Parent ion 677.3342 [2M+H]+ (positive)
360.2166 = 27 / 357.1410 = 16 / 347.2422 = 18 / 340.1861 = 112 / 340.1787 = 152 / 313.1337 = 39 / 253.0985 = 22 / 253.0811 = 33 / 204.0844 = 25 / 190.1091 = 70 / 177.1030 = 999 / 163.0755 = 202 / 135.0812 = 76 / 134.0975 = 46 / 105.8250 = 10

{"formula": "C20H22N2O3", "fragments": "177.1030 C10H13N2O+; 163.0755 C10H11O2+; 135.0812 C9H11O+; 134.0975 C9H12N+", "smiles": "COc1ccc(CC(=O)N2CC(C)NC(=O)c3ccccc32)c(C)c1", "instrument": "Bruker timsTOF Pro 2", "collision_energy": "60 eV", "ccs": "255.8"}
